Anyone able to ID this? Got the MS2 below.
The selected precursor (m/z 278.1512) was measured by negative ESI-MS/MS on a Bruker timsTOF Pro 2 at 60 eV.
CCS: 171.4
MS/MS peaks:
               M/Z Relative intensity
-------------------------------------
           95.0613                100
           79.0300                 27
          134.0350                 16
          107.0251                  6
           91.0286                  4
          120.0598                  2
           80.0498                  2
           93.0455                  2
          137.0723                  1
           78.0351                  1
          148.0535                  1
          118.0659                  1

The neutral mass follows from [M-H]- as 278.1512 + 1.0073 = 279.1585 Da.
11 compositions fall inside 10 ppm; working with C14H21N3O3 (+0.7 ppm; RDBE 6).
Fragment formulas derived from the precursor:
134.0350 C6H4N3O-, loss of C8H16O2
107.0251 C5H3N2O-, loss of C9H17NO2
95.0613 C5H7N2-, loss of C9H13NO3
91.0286 C5H3N2-, loss of C9H17NO3
79.0300 C4H3N2-, loss of C10H17NO3
Structural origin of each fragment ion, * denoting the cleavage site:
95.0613 *c1n[nH]c(C)c1C
Taken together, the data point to Cc1[nH]nc(C(=O)NC2CC(O)C23CCOCC3)c1C (C14H21N3O3).
